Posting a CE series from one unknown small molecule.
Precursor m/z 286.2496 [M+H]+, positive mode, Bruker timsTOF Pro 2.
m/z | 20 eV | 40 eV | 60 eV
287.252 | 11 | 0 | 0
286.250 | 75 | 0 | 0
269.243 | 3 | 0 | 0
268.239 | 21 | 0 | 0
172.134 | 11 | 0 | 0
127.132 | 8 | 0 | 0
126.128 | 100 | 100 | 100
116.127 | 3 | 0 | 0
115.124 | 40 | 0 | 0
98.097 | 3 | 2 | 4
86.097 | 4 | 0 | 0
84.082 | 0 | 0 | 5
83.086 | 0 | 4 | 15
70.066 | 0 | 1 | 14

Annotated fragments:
268.239 C15H30N3O+; 172.134 C9H18NO2+; 126.128 C8H16N+; 115.124 C6H15N2+; 83.086 C6H11+; 70.066 C4H8N+
Which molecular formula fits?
C15H31N3O2
Molecule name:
N-[3-(dimethylamino)-2-hydroxy-2-methylpropyl]-2-(2,5-dimethylpyrrolidin-1-yl)propanamide
Enter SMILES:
C1(C)CCC(C)N1C(C)C(=O)NCC(C)(O)CN(C)C
